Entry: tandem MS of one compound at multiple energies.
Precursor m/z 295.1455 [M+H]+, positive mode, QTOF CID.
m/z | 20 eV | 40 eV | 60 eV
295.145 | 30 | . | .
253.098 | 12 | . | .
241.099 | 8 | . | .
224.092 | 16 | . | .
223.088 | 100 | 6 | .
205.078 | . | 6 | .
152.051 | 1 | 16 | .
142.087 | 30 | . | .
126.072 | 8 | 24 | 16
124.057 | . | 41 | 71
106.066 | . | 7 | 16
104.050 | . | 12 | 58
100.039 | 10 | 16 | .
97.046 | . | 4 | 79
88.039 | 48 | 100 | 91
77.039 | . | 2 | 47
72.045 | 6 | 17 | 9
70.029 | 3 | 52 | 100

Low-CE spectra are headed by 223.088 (C11H12FN2O2+); high-CE spectra are headed by 70.029 (C3H4NO+).
Question: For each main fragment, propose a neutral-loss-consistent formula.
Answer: 253.098 C12H14FN2O3+, 223.088 C11H12FN2O2+, 152.051 C8H7FNO+, 142.087 C7H12NO2+, 126.072 C7H9FN+, 124.057 C7H7FN+, 100.039 C4H6NO2+, 97.046 C6H6F+
Question: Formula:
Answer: C15H19FN2O3
Question: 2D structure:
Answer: C1COCCN(C(=O)C(=O)Nc2cccc(C)c2F)C1C
